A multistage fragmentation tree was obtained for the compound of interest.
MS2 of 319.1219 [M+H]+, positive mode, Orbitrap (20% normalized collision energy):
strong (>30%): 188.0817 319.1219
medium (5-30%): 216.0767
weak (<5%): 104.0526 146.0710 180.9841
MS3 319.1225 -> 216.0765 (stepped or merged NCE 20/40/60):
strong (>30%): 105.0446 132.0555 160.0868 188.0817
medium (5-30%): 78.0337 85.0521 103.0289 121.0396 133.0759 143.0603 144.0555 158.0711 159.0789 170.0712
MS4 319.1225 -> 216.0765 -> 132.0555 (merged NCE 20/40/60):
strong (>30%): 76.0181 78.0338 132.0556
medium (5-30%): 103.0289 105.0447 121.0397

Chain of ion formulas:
C15H19N4O2S+ -(C4H9NS)-> C11H10N3O2+ -(C4H4O2)-> C7H6N3+
formula	C15H18N4O2S
name	2-[2-(Thiomorpholine-4-carbonyl)morpholin-4-yl]pyridine-3-carbonitrile
smiles	N#Cc1cccnc1N1CCOC(C(=O)N2CCSCC2)C1
